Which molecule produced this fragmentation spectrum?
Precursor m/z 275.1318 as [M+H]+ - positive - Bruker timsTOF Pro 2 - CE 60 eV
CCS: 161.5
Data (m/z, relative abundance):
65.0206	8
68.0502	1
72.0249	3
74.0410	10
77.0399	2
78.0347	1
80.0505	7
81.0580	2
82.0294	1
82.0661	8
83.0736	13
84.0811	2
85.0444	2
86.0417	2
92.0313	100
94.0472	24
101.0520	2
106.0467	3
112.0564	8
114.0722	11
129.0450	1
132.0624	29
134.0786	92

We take [M+H]+, so the intact neutral weighs 275.1318 - 1.0073 = 274.1245 Da.
At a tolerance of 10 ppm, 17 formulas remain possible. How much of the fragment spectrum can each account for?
C11H16F2N4O2 +1.4 ppm, 100%
C8H17F3N4O3 -2.7 ppm, 82%
C6H17ClF2N8 +4.5 ppm, 77%
C9H21F2N2O3P -4.6 ppm, 83%
C14H15FN4O +5.6 ppm, 23%
Of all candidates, C11H16F2N4O2 explains the product ions best (+1.4 ppm, RDBE 5).
Taking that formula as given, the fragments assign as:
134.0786 C6H10F2N+, loss of C5H7N3O2
132.0624 C6H8F2N+, loss of C5H9N3O2
114.0722 C6H9FN+, loss of C5H8FN3O2
94.0472 C3H6F2N+, loss of C8H11N3O2
92.0313 C3H4F2N+, loss of C8H13N3O2
83.0736 C5H9N+, loss of C6H8F2N3O2
74.0410 C3H5FN+, loss of C8H12FN3O2
Parts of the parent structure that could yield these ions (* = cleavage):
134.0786 *C1CCN(CC(F)F)C1
132.0624 *C1CCN(CC(F)F)C1
83.0736 *CN1CCC(*)C1
ID: Cc1nocc1NC(=O)NC1CCN(CC(F)F)C1  FORMULA: C11H16F2N4O2
